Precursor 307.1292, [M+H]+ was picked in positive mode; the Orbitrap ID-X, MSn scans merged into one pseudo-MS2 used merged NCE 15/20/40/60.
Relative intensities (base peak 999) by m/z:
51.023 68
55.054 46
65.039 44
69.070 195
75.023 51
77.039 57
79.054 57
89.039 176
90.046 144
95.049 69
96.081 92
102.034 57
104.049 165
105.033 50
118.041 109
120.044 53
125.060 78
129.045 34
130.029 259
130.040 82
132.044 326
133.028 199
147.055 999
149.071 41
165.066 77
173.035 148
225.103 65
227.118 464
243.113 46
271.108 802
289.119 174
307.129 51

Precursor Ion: C15H19N2O5+
Neutral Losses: H4O2 (two waters) to 271.108
Formula: C15H18N2O5
Class: Benzenoids > Benzene and substituted derivatives > Benzoic acids and derivatives
Groups: carboxylic acid, amide, benzene ring
Smiles: O=C(O)CCCCCC(=O)NN=Cc1ccccc1C(=O)O
Name: IDE1
